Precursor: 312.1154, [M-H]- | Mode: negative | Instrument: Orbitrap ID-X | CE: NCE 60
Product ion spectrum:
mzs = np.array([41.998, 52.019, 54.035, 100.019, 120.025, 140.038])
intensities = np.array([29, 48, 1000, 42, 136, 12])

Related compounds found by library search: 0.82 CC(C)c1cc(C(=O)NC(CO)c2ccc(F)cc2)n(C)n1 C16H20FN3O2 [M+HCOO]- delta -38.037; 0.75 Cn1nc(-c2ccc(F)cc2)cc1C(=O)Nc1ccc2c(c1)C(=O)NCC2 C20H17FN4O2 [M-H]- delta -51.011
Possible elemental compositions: C17H16FN3O2 (+0.1 ppm), C12H17ClFN7 (+2.8 ppm), C11H22Cl2FN5 (-3.0 ppm), C12H16F5N3O (+4.2 ppm); 20 CHNOPSFCl formulas within 5 ppm
MolecularFormula: C17H16FN3O2
Identify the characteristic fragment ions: 41.998 = cyanate
Ring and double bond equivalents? 11
Canonical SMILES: Cn1nc(-c2ccc(F)cc2)cc1C(=O)NCCc1ccoc1
